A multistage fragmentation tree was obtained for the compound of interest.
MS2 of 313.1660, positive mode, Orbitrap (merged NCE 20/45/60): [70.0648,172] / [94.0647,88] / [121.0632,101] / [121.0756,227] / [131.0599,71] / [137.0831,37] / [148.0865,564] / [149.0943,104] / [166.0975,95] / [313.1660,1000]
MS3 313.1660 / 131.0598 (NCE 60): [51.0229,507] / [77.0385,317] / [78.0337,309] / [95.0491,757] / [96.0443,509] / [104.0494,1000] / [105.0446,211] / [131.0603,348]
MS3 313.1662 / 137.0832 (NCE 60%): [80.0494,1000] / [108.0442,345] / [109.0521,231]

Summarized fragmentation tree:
C17H21N4O2+, minus C9H14N2O2 gives C8H7N2+
C17H21N4O2+, minus C9H10N3O gives C8H11NO+
By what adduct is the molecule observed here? [M+H]+
Give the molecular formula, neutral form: C17H20N4O2
Which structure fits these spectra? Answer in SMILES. CCOc1ccc(NC(=O)c2cncc(N3CCCC3)n2)cc1
